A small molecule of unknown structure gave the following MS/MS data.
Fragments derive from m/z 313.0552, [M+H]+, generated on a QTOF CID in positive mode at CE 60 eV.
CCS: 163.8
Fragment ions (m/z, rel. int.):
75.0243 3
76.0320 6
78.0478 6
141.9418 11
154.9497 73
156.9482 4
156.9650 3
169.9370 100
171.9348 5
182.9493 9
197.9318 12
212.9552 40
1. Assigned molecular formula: C13H17BrN2O2
2. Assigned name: 1-(4-bromo-2-methoxybenzoyl)piperidin-4-amine
3. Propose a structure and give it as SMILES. COc1cc(Br)ccc1C(=O)N1CCC(N)CC1
